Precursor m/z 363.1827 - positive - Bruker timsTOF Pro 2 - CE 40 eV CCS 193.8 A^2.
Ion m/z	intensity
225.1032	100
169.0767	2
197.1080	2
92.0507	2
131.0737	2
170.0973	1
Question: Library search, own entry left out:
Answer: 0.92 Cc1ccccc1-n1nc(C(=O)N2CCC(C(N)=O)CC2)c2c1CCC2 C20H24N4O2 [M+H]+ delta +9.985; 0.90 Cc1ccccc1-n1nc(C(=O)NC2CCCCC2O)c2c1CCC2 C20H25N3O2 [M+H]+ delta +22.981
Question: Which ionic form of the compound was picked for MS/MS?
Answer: [M+H]+
Question: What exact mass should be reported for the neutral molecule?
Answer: 362.1743
Question: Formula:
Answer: C21H22N4O2
Question: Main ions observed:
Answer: 225.1032 C14H13N2O+
Question: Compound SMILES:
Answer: Cc1ccc(OC)c(NC(=O)c2nn(-c3ccc(C)cc3)c3c2CCC3)n1
